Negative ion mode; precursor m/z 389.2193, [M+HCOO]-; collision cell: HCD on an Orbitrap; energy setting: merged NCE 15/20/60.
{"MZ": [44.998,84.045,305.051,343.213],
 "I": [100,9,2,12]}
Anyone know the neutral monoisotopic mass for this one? 344.2212. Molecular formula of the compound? C19H28N4O2. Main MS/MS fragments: 343.213 C19H27N4O2-; 84.045 C4H6NO-. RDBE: 8. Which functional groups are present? amide, lactam, pyrazole. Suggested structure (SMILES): Cn1nc(C2CC2)cc1CNC(=O)C1CCCCC1N1CCCC1=O.
